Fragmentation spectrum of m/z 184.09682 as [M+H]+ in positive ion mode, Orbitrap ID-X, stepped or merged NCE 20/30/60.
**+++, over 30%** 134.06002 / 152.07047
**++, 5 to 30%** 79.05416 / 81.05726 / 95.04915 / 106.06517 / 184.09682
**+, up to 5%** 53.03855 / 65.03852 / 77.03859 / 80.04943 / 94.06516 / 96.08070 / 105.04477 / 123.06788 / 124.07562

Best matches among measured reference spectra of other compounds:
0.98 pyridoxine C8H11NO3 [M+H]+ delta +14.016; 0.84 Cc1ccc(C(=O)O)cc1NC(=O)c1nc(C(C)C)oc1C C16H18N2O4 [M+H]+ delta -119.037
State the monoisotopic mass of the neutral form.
183.0895
Elemental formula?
C9H13NO3
What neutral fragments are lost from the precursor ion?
CH4O (methanol) to 152.07047
Rings/DBs:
4
So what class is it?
Pyridines and derivatives
NP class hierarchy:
Alkaloids; Nicotinic acid alkaloids; Pyridine alkaloids
Assigned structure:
COCc1c(CO)cnc(C)c1O
Best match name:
Ginkgotoxin
